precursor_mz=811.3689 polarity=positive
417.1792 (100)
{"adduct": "[2M+Na]+", "formula": "C23H26N2O4", "fragments": "417.1792 C23H26N2NaO4+", "instrument": "Bruker timsTOF Pro 2", "collision_energy": "40 eV", "ccs": "275.6"}
